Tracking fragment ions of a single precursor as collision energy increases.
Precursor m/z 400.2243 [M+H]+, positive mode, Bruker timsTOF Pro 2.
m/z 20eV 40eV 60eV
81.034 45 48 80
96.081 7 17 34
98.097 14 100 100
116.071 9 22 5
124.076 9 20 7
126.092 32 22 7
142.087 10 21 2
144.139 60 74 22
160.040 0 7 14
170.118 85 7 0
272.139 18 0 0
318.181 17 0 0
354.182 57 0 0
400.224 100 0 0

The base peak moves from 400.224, C22H30N3O4+, at the lowest energy to 98.097, C6H12N+, at the highest.
Fragments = 354.182 C20H24N3O3+; 318.181 C17H24N3O3+; 272.139 C15H18N3O2+; 170.118 C9H16NO2+; 160.040 C9H6NO2+; 144.139 C8H18NO+; 142.087 C7H12NO2+; 126.092 C7H12NO+
Formula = C22H29N3O4
Smiles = C(C)OCC1CCCN(C(=O)NCc2cccc(C(=O)NCc3ccco3)c2)C1
